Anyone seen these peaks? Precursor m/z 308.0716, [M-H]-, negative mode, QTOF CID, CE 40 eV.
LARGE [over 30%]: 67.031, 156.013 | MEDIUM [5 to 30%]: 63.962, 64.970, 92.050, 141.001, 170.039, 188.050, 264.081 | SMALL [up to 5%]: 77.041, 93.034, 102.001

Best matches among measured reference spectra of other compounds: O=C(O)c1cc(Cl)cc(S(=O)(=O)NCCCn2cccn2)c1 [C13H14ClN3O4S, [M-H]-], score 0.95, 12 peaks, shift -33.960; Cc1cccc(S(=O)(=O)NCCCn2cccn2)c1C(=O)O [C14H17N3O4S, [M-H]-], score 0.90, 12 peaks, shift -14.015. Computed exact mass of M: 309.0783. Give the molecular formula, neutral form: C13H15N3O4S. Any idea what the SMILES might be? O=C(O)c1cccc(S(=O)(=O)NCCCn2cccn2)c1.
